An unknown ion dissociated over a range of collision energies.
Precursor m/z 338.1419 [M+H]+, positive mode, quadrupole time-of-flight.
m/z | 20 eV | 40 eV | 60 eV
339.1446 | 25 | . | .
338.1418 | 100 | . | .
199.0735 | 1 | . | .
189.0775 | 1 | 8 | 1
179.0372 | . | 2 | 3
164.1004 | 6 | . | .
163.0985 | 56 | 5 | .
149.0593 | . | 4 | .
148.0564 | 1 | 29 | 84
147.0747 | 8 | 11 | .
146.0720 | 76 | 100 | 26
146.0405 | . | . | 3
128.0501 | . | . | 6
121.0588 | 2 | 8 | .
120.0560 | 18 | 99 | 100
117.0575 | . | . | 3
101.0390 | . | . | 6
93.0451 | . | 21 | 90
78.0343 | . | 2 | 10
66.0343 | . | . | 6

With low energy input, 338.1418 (C18H17FN5O+) is the prominent product ion; with high energy input, 120.0560 (C6H6N3+) is.
1. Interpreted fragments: 148.0564 C9H7FN+; 120.0560 C6H6N3+
2. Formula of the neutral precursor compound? C18H16FN5O
3. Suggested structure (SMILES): CC(NC(=O)Cc1c[nH]c2cc(F)ccc12)c1nnc2ccccn12
